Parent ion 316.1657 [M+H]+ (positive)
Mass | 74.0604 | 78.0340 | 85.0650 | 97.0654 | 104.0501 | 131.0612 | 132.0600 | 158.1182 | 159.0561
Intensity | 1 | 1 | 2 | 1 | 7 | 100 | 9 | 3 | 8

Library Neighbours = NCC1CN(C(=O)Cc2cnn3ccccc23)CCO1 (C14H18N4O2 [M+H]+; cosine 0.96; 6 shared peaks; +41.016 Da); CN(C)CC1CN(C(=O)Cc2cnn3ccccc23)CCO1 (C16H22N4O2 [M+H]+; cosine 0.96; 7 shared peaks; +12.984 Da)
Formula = C17H21N3O3
Fragments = 159.0561 C9H7N2O+, 158.1182 C8H16NO2+, 131.0612 C8H7N2+
Smiles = O=C(Cc1cnn2ccccc12)N1CCOC(C2CCCO2)C1
Instrument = Bruker timsTOF Pro 2
Collision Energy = 40 eV
Ccs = 178.8
